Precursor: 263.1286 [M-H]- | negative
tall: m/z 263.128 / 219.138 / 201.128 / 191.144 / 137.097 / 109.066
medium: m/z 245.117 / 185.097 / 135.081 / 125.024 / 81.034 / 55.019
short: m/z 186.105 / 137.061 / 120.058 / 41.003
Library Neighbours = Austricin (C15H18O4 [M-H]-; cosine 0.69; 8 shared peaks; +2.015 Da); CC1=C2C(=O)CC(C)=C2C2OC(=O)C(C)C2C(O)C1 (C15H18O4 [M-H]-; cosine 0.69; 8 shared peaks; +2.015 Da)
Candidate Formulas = C15H20O4 (-1.1 ppm), C9H21N4O3P (+2.8 ppm), C8H17FN6O3 (+4.8 ppm); 7 CHNOPSFCl formulas within 5 ppm
Formula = C15H20O4
Rdbe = 6
Class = Lipids and lipid-like molecules > Prenol lipids > Terpene lactones
Np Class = Terpenoids > Sesquiterpenoids > Germacrane sesquiterpenoids
Groups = lactone, ketone, alcohol
Smiles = CC1=CCCC(C)C(=O)CC2=C(C)C(=O)OC2(O)C1
Name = (9E)-11a-hydroxy-3,6,10-trimethyl-6,7,8,11-tetrahydro-4H-cyclodeca[b]furan-2,5-dione
Reported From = Curcuma wenyujin, Curcuma aromatica
Instrument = Orbitrap ID-X, MSn scans merged into one pseudo-MS2
Collision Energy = merged NCE 20/30/40/60
